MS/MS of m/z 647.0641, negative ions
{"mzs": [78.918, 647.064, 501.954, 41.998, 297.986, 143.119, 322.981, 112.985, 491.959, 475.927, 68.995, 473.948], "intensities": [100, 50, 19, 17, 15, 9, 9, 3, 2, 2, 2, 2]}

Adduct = [M-H]-
Formula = C31H30Br2N4O2
Precursor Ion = C31H29Br2N4O2-
Diagnostic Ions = 78.918 = bromide; 41.998 = cyanate
Smiles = CCN(CC)CCC(=O)N1N=C(c2c(-c3ccccc3)c3cc(Br)ccc3[nH]c2=O)CC1c1ccc(Br)cc1
Instrument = Orbitrap ID-X, MSn scans merged into one pseudo-MS2
Collision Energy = stepped or merged NCE 20/40/45/60
